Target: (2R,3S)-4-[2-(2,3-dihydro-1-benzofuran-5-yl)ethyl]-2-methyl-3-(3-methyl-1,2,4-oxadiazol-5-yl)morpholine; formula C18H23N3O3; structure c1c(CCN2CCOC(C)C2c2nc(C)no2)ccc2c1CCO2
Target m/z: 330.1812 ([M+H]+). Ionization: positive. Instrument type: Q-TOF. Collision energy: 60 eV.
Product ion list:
mz,intensity,formula
77.0395,52,C6H5+
79.0551,50,C6H7+
91.0548,514,C7H7+
93.0709,22,C7H9+
103.0550,57,C8H7+
104.0627,49,C8H8+
105.0700,22,C8H9+
107.0499,263,C7H7O+
115.0547,35,C9H7+
117.0708,129,C9H9+
119.0862,289,C9H11+
127.0549,125,C10H7+
128.0627,254,C10H8+
131.0502,42,C9H7O+
132.0577,215,C7H6N3+
145.0658,28,C10H9O+
147.0812,999,C10H11O+
